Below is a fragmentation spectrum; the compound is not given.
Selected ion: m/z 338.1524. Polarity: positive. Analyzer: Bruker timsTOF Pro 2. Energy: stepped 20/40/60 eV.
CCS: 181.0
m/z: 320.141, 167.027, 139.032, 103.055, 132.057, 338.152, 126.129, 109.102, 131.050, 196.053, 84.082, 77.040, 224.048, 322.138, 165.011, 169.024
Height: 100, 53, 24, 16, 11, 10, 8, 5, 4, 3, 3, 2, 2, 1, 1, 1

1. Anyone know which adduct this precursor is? [M+H]+
2. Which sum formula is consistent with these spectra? C18H24ClNO3
3. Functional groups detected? amide, alcohol, benzene ring, piperidine, aryl chloride
4. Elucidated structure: CCCC1(O)CCN(C(=O)C2CCOc3ccc(Cl)cc32)CC1
